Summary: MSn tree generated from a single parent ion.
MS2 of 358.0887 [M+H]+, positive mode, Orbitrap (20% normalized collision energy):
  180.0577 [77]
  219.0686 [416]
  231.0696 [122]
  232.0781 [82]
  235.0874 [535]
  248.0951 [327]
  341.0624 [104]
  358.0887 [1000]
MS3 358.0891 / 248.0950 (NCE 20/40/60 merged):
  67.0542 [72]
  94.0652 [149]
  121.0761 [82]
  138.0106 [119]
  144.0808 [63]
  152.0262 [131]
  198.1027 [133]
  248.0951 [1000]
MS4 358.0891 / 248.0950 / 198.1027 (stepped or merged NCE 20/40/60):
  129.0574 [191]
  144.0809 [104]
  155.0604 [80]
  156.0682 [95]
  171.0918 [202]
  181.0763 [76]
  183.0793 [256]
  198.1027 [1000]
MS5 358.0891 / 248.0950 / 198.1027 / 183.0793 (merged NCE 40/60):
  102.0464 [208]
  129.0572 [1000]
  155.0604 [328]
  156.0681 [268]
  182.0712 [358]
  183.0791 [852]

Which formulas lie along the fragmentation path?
C17H17ClN5S+, minus C4H2N2S gives C13H15ClN3+, minus CH3Cl gives C12H12N3+, minus CH3 gives C11H9N3+
Based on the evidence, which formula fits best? C17H16ClN5S. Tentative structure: CC(C)c1c(NCc2nc(C#N)cs2)cnn1-c1ccccc1Cl.
